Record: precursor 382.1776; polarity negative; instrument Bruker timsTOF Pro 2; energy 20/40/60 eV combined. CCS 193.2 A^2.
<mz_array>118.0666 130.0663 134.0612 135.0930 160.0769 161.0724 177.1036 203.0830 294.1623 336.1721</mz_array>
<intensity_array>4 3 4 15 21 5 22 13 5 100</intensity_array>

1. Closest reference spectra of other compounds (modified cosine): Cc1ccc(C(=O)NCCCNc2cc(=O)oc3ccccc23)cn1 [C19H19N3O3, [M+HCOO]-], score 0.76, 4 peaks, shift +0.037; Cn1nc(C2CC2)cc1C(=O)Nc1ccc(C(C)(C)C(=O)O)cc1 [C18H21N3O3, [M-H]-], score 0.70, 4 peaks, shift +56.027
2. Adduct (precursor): [M+HCOO]-
3. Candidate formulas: C20H23N3O2 (+1.1 ppm), C14H28ClN3O4 (+7.6 ppm), C13H28N3O5P (+8.1 ppm); 30 CHNOPSFCl formulas within 10 ppm
4. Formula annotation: C20H23N3O2
5. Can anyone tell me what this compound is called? N-[3-(1-{[(2,3-dihydro-1H-inden-1-yl)carbamoyl]amino}ethyl)phenyl]acetamide
6. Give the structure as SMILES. c1c(NC(C)=O)cccc1C(C)NC(=O)NC1CCc2ccccc21
